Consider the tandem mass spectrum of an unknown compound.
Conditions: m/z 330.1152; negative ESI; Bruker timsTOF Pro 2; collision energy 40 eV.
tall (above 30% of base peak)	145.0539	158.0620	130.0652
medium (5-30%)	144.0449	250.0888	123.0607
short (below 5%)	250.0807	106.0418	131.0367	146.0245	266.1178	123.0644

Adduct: [M-H]-
Formula: C18H18FNO4
Groups: carboxylic acid; amide; methoxy; benzene ring; aryl fluoride
Smiles: COc1cc(CNC(=O)C(C)c2ccccc2F)ccc1C(=O)O
